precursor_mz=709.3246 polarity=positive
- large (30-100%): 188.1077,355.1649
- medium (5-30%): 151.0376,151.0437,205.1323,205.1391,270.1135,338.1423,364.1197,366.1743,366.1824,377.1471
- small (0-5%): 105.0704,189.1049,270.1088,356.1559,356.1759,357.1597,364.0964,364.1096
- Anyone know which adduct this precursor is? [2M+H]+
- What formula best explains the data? C20H22N2O4
- What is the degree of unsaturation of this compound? 11
- Top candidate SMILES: c1ccc(OC)c(O)c1C(=O)NCc1cccc(CN2CCCC2=O)c1
- MS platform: Bruker timsTOF Pro 2
- Collision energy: 40 eV
- Collision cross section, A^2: 253.2
